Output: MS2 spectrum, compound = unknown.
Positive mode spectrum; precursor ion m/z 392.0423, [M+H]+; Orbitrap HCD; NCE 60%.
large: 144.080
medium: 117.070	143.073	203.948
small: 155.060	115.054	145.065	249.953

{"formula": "C17H18BrN3OS", "smiles": "CC(C)c1sc(Br)nc1C(=O)NCCc1c[nH]c2ccccc12"}
